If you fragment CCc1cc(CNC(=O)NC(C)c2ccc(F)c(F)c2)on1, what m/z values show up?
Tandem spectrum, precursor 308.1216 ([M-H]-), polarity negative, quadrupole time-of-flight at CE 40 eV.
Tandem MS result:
96.0094	29
98.0619	3	C5H8NO-
108.0440	3	C6H6NO-
113.0212	100	C6H3F2-
125.0710	4	C6H9N2O-
139.0345	2
167.0184	24	C8H3F2NO-
182.0412	9
CCS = 172.2
